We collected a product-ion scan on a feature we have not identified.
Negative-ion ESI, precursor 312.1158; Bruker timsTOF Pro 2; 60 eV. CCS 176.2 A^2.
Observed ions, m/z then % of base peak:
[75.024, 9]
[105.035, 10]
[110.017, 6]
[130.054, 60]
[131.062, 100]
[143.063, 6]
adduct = [M-H]-
formula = C17H16FN3O2
name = N-[2-(1H-1,3-benzodiazol-2-yl)ethyl]-2-fluoro-4-methoxybenzamide
smiles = COc1ccc(C(=O)NCCc2nc3ccccc3[nH]2)c(F)c1
